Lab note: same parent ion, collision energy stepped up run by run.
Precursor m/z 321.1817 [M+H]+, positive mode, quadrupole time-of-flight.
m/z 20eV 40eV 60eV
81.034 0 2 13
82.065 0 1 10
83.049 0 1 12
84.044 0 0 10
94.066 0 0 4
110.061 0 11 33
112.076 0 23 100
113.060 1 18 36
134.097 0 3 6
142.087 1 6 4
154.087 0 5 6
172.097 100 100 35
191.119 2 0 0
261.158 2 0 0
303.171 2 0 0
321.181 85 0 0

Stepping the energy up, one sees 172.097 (C8H14NO3+) lose its lead to 112.076 (C6H10NO+).
FRAGMENTS	172.097 C8H14NO3+, 113.060 C6H9O2+, 112.076 C6H10NO+, 110.061 C6H8NO+, 83.049 C5H7O+, 81.034 C5H5O+
FORMULA	C17H24N2O4
SMILES	CCc1cccc(NC(=O)CN2CCC(O)(C(=O)OC)CC2)c1
